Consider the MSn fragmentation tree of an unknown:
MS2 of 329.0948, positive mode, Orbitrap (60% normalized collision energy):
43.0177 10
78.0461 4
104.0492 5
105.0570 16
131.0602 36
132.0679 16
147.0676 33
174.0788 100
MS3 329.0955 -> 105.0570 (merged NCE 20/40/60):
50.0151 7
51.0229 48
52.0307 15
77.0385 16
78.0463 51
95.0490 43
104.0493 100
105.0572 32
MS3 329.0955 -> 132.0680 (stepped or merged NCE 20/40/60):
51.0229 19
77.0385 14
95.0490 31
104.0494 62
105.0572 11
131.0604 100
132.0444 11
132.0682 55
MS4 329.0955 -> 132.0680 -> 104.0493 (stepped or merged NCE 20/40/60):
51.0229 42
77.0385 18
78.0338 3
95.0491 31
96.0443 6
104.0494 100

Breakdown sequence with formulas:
C17H17N2O3S+ -(C9H9O3S)-> C8H8N2+ -(CH2N)-> C7H6N+
Which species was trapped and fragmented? [M+H]+
Formula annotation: C17H16N2O3S
Structure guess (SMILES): Cc1ncc(-c2ccc(NS(=O)(=O)c3ccccc3C)cc2)o1
